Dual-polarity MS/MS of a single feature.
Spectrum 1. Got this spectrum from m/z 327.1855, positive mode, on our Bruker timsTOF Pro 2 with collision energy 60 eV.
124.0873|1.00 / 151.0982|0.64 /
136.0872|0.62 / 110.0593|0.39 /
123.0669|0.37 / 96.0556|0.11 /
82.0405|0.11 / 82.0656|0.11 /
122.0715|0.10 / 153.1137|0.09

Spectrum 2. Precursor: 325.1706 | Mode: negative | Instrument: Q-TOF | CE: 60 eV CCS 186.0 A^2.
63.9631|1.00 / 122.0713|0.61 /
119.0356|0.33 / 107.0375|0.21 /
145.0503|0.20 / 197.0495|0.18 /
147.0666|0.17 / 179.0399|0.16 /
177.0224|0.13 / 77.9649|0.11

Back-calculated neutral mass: 326.1782 from 327.1855 as [M+H]+, 326.1779 from 325.1706 as [M-H]-.
- What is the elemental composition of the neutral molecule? C15H26N4O2S
- Interpreted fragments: from the [M+H]+ precursor, 151.0982 C7H11N4+; 136.0872 C7H10N3+; 124.0873 C6H10N3+; 123.0669 C5H7N4+; 96.0556 C4H6N3+
- What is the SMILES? O=S(=O)(CCC1CCCCC1)NCc1nnc2n1CCCC2
